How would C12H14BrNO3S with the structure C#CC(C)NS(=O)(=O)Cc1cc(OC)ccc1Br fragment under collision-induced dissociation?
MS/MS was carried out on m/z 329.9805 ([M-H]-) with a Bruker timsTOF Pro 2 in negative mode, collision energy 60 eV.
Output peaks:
63.963, Intensität 7 / 77.979, Intensität 29 / 78.920, Intensität 100 / 131.006, Intensität 2
